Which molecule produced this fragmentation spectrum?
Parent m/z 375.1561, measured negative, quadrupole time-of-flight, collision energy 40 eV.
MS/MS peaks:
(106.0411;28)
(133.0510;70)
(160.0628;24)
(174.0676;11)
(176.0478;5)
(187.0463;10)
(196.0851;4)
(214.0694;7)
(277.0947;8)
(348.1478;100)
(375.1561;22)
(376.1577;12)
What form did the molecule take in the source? [M-H]-
Q: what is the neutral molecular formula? C20H20N6O2
Structure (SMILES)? Cc1ccc(CN2C(=O)CCC2C(=O)Nc2cnn(-c3ncccn3)c2)cc1
